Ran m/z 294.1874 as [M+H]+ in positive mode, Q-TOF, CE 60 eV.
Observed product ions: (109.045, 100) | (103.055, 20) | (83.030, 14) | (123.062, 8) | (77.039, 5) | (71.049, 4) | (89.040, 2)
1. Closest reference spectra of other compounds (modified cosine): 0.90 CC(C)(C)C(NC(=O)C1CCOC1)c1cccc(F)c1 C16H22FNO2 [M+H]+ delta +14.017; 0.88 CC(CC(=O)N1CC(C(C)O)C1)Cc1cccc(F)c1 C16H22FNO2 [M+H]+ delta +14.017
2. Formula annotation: C17H24FNO2
3. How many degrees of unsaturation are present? 6
4. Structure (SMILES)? CC(C)(C)CC(NC(=O)C1CCCO1)c1ccc(F)cc1
